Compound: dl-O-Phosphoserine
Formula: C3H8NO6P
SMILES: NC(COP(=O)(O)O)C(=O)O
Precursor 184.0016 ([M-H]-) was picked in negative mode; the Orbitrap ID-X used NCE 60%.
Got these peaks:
(78.959,100) <O3P-> / (96.969,12) <H2O4P->
